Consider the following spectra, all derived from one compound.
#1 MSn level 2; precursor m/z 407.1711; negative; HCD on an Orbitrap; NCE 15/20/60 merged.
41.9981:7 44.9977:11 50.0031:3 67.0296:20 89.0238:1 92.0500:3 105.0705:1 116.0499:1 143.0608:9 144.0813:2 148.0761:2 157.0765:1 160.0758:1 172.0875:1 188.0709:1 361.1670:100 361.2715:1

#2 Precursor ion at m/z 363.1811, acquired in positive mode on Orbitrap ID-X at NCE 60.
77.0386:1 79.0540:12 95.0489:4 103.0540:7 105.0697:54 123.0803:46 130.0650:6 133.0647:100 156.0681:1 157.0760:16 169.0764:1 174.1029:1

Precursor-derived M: 362.1729 from 407.1711 as [M+HCOO]-; 362.1738 from 363.1811 as [M+H]+.
1. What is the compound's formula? C21H22N4O2
2. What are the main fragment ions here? from the [M+H]+ precursor, 157.0760 C10H9N2+, 133.0647 C9H9O+, 105.0697 C8H9+, 103.0540 C8H7+, 79.0540 C6H7+
3. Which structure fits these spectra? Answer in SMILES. O=C(NCC(=O)NCc1ccccc1-n1ccnc1)c1cc(C)cc(C)c1
